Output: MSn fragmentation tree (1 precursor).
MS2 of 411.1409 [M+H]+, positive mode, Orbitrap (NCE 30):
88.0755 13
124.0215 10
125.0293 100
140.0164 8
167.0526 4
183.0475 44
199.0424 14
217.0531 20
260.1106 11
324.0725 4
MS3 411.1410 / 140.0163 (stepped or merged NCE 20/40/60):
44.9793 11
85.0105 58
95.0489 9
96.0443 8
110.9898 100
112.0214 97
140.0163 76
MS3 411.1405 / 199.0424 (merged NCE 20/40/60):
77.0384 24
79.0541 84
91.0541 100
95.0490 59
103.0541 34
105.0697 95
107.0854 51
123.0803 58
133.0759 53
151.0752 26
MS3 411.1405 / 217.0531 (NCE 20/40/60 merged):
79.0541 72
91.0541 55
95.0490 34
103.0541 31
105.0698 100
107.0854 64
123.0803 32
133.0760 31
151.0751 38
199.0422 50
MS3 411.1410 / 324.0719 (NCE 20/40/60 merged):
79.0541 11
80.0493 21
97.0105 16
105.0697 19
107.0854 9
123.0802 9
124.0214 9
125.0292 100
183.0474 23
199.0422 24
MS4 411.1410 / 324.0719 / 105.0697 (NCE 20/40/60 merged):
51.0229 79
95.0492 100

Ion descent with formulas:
C19H27N2O4S2+, minus C10H16N2OS gives C9H11O3S+
C19H27N2O4S2+, minus C4H9NO gives C15H18NO3S2+, minus C7H9NO3S2 gives C8H9+
{"formula": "C19H26N2O4S2", "smiles": "COc1cc(C)c(C)cc1S(=O)(=O)NCC(c1cccs1)N1CCOCC1"}
